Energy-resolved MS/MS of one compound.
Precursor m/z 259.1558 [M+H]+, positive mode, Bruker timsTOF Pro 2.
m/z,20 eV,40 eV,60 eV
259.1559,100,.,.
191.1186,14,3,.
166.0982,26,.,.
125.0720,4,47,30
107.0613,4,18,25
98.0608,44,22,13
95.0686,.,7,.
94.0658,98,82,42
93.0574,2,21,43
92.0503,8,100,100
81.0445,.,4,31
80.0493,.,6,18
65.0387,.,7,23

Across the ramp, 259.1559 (C14H19N4O+) is the base peak at the low end and 92.0503 (C6H6N+) at the high end.
fragments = 191.1186 C11H15N2O+, 166.0982 C8H12N3O+, 125.0720 C6H9N2O+, 107.0613 C6H7N2+, 98.0608 C5H8NO+, 94.0658 C6H8N+, 93.0574 C6H7N+, 92.0503 C6H6N+
formula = C14H18N4O
smiles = c1cncc(CN2CCOC(Cn3cccn3)C2)c1
name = 2-[(1H-pyrazol-1-yl)methyl]-4-[(pyridin-3-yl)methyl]morpholine
